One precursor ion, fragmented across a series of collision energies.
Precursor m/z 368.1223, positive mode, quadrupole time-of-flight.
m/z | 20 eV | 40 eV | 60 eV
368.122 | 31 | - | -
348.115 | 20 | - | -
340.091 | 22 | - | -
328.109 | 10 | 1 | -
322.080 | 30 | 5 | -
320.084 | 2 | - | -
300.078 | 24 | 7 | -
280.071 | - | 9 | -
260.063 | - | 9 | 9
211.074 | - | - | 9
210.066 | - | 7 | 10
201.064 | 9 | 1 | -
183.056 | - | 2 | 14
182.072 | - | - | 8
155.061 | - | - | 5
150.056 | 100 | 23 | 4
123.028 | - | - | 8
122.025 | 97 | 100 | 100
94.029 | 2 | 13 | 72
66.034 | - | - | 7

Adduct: [M+H]+
Formula: C17H16F3N3O3
Smiles: c1(NC(=O)c2cccnc2OCC)ccc(NC(C)=O)cc1C(F)(F)F
